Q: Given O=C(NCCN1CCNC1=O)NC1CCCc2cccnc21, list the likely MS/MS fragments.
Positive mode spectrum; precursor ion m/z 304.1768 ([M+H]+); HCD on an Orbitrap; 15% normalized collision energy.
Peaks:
113.0710 : 4
130.0975 : 100
132.0809 : 2
149.1074 : 24
175.0867 : 39
304.1770 : 17
